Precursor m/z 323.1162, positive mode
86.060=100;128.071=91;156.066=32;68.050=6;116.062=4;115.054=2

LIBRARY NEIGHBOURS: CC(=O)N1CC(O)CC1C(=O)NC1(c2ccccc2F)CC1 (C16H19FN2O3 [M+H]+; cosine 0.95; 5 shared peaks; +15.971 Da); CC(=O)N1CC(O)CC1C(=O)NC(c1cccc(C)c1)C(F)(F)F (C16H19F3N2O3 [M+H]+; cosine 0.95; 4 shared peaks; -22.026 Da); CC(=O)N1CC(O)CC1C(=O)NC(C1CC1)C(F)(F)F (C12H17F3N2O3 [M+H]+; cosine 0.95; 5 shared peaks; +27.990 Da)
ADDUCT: [M+H]+
CANDIDATE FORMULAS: C16H19ClN2O3 (+1.6 ppm), C14H18N4O3S (-3.2 ppm), C11H21F3O5S (+8.5 ppm); 61 CHNOPSFCl formulas within 10 ppm
FORMULA: C16H19ClN2O3
FRAGMENTS: 156.066 C7H10NO3+; 128.071 C6H10NO2+; 116.062 C9H8+; 86.060 C4H8NO+; 68.050 C4H6N+
SMILES: CC(=O)N1CC(O)CC1C(=O)NC1(c2cccc(Cl)c2)CC1
INSTRUMENT: Bruker timsTOF Pro 2
COLLISION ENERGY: stepped 20/40/60 eV
CCS: 172.2
